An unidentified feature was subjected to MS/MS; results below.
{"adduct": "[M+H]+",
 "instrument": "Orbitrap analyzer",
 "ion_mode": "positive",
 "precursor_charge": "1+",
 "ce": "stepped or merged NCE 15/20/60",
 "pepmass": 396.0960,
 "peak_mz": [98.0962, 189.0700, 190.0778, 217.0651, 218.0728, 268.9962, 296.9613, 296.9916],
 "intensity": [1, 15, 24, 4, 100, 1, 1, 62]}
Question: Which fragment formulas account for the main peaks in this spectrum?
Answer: 296.9916 C16H10BrO+; 218.0728 C16H10O+; 190.0778 C15H10+
Question: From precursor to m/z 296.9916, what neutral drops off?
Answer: C6H13N
Question: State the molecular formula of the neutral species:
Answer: C22H22BrNO
Question: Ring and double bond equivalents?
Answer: 12
Question: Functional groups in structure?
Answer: ketone; secondary amine; benzene ring; aryl bromide
Question: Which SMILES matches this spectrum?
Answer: O=C1C(=Cc2ccccc2)C(NC2CCCCC2)c2cc(Br)ccc21
